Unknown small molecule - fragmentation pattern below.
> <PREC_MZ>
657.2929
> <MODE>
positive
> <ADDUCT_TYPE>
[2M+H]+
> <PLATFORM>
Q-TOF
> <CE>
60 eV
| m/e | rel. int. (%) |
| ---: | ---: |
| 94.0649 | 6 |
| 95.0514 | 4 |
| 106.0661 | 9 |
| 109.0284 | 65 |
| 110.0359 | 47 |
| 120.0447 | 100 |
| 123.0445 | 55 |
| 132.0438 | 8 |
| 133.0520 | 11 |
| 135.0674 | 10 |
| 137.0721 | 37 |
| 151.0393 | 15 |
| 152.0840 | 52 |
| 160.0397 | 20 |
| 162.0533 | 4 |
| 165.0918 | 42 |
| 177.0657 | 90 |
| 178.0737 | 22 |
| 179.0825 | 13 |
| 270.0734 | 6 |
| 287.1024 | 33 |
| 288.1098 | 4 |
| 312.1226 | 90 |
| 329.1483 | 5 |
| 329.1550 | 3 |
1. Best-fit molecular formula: C18H20N2O4
2. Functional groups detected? amide; benzene ring
3. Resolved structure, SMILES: C(CC)Oc1ccc(OCC(=O)Nc2ccc(C(N)=O)cc2)cc1
